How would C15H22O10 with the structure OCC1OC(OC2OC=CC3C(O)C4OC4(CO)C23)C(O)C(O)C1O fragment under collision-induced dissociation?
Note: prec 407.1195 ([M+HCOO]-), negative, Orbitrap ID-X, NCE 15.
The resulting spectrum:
Large (30-100%) | 199.061	361.113
Medium (5-30%) | 44.998	127.040	169.050	181.050	407.119
Small (0-5%) | 163.040
